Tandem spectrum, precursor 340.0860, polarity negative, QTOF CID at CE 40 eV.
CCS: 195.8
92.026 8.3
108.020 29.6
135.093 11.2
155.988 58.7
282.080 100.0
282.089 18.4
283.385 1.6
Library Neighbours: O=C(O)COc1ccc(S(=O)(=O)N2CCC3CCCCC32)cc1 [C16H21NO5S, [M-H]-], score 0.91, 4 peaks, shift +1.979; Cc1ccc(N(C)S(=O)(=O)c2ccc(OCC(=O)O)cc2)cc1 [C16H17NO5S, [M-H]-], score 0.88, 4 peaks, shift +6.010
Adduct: [M-H]-
Formula: C15H19NO6S
Fragments: 282.080 C13H16NO4S-, 155.988 C6H4O3S-, 92.026 C6H4O-
Name: 2-(4-{5-oxa-8-azaspiro[2.6]nonane-8-sulfonyl}phenoxy)acetic acid
Smiles: O=C(O)COc1ccc(S(=O)(=O)N2CCOCC3(CC3)C2)cc1
